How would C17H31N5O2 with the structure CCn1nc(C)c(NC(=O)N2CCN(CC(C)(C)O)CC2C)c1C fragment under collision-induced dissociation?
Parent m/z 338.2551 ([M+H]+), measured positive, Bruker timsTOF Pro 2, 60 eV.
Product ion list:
above 30% of base peak at m/z 97.078	112.113	140.132	155.155.
5-30% at m/z 84.081	85.076	98.097	99.092	138.067	138.105	166.099.
